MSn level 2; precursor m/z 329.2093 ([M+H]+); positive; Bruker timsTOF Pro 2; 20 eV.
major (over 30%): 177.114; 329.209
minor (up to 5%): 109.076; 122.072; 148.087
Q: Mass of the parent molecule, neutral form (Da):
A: 328.2012
Q: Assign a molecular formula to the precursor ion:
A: C17H25N6O+
Q: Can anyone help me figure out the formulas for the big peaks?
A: 177.114 C9H13N4+, 122.072 C6H8N3+, 109.076 C6H9N2+
Q: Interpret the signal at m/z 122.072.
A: C6H8N3+
Q: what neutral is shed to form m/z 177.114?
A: C8H12N2O
Q: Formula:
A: C17H24N6O
Q: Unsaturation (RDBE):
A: 9
Q: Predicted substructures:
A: tertiary amine, piperazine, pyrazole
Q: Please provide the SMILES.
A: c1(N2CCN(CC3CCOC3c3ccnn3C)CC2)cnccn1
Q: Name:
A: 2-(4-{[(2R,3S)-2-(1-methyl-1H-pyrazol-5-yl)oxolan-3-yl]methyl}piperazin-1-yl)pyrazine
